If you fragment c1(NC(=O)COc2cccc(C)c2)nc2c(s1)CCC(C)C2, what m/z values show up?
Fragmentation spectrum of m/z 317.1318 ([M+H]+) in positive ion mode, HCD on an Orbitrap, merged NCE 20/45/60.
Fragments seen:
S [over 30%] at m/z 168.0714, 181.0792, 317.1316.
M [5 to 30%] at m/z 91.0539, 93.0696, 121.0646, 126.0242, 139.0321, 154.0681, 169.0792, 209.0741.
W [up to 5%] at m/z 109.0645, 119.0601, 167.0762, 195.0585.
